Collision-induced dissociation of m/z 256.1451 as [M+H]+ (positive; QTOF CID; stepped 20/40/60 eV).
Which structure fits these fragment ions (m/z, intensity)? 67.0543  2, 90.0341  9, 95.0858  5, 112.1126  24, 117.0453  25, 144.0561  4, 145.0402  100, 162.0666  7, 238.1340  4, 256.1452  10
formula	C15H17N3O
smiles	O=C(NCC1(C2CC2)CC1)c1c[nH]c2cccnc12
